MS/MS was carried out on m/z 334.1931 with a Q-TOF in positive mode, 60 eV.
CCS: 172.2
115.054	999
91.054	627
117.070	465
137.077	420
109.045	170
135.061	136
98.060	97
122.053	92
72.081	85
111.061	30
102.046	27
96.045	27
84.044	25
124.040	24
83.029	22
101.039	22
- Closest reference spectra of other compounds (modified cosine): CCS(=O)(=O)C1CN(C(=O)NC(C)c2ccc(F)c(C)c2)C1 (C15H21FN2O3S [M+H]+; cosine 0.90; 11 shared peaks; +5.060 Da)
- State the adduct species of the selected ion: [M+H]+
- What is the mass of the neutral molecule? 333.1853
- Chemical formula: C18H24FN3O2
- Structure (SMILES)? Cc1ccc(C(C)NC(=O)NCC2CC(=O)N(C3CC3)C2)cc1F
